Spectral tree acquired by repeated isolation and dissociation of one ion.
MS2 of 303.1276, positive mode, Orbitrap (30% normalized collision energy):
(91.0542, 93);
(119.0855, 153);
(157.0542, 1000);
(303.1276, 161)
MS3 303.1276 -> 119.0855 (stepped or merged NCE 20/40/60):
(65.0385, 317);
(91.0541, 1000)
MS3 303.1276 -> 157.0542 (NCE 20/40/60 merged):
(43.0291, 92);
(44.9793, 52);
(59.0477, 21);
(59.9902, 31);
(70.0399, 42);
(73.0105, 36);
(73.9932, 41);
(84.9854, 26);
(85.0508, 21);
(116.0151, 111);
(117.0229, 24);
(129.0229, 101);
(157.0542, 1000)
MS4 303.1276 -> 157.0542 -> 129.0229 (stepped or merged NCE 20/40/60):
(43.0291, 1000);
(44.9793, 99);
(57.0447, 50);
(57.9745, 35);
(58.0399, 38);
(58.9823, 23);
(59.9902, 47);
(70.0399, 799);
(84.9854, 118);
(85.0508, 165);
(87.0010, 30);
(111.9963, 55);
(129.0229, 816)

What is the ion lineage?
C15H19N4OS+ -(C6H8N4OS)-> C9H11+
C15H19N4OS+ -(C10H10O)-> C5H9N4S+ -(C2H4)-> C3H5N4S+
1. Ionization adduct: [M+H]+
2. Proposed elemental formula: C15H18N4OS
3. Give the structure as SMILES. CCC(C(=O)Nc1nnc2n1CCCS2)c1ccccc1
